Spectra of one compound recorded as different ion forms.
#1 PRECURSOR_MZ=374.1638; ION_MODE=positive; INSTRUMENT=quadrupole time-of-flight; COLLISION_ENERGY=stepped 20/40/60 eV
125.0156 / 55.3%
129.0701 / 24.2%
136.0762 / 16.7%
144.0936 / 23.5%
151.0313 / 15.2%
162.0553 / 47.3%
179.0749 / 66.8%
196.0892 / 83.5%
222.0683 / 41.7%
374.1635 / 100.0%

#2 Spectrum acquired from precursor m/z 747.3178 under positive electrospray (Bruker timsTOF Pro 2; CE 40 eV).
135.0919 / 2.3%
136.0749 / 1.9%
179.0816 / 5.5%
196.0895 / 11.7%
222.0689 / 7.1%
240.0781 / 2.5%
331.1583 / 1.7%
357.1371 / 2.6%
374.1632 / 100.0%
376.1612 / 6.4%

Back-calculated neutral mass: 373.1565 from 374.1638 as [M+H]+, 373.1553 from 747.3178 as [2M+H]+.
{"formula": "C20H24ClN3O2", "fragments": "from the [2M+H]+ precursor, 374.1632 C20H25ClN3O2+, 222.0689 C12H13ClNO+, 196.0895 C11H15ClN+, 179.0816 C9H11N2O2+", "smiles": "CCc1c(C(=O)N2CCC(c3ccc(Cl)cc3)CC2)[nH]c(C)c1C(N)=O"}
